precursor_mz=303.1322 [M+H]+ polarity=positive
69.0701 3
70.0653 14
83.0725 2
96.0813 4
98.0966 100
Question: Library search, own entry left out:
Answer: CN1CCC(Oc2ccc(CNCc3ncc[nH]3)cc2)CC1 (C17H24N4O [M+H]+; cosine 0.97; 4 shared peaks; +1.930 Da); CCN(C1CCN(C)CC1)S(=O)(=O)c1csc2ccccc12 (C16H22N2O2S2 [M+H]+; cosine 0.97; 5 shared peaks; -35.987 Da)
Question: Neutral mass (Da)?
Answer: 302.1242
Question: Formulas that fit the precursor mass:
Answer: C17H19FN2S (-1.2 ppm), C14H17F3N2O2 (+2.4 ppm), C13H22ClF3O2 (-3.7 ppm); 38 CHNOPSFCl formulas within 10 ppm
Question: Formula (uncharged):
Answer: C14H17F3N2O2
Question: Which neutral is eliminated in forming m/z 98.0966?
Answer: C8H6F3NO2
Question: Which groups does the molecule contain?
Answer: amide; tertiary amine; benzene ring; piperidine; trifluoromethyl
Question: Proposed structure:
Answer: O=C(CN1CCCCC1)Nc1ccc(OC(F)(F)F)cc1
Question: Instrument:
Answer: Bruker timsTOF Pro 2
Question: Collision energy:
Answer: 60 eV
Question: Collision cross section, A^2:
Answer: 170.4
